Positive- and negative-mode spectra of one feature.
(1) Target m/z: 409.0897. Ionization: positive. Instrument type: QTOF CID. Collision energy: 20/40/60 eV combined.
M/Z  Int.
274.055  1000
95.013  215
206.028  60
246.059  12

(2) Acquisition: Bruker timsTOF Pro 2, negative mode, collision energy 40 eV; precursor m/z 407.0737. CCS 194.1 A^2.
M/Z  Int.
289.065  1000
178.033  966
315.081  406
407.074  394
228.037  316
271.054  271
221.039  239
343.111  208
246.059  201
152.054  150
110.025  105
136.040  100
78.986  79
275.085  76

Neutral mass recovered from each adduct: 408.0824 from 409.0897 as [M+H]+, 408.0810 from 407.0737 as [M-H]-.
formula: C18H20N2O5S2
fragments: from the [M-H]- precursor, 315.081 C16H15N2O3S-, 289.065 C14H13N2O3S-, 271.054 C14H11N2O2S-, 221.039 C10H9N2O2S-, 178.033 C9H8NOS-
smiles: O=C(Nc1sc2c(c1C(=O)NC1CCS(=O)(=O)C1)CCCC2)c1ccco1
